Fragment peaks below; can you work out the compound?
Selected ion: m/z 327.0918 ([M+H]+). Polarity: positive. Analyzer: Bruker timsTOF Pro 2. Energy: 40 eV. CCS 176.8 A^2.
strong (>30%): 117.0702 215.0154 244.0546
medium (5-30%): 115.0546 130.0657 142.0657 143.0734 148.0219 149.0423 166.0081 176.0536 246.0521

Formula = C16H14N4O2S
Smiles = Cc1cc(C(=O)Nc2nnc(C3(c4ccccc4)CC3)s2)no1
